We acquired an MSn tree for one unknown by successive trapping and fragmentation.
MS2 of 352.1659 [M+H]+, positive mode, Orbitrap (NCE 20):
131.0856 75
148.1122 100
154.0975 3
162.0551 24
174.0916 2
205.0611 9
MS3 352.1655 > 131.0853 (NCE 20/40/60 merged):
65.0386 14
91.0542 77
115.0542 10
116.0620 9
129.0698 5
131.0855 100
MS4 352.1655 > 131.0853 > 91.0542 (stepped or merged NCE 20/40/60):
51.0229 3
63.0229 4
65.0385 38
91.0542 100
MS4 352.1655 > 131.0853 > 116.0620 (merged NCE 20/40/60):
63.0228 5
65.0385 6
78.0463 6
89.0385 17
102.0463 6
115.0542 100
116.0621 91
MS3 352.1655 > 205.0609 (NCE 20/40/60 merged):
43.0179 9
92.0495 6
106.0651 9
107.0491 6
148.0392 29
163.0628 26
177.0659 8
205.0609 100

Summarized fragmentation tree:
C20H22N3O3+ -(C10H11N3O3)-> C10H11+ -(C3H4)-> C7H7+
C20H22N3O3+ -(C10H11N3O3)-> C10H11+ -(CH3)-> C9H8+
C20H22N3O3+ -(C10H13N)-> C10H9N2O3+
1. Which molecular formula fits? C20H21N3O3
2. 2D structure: O=c1oc2ccc(CNC(=O)NCC3CC3c3ccccc3)cc2n1C
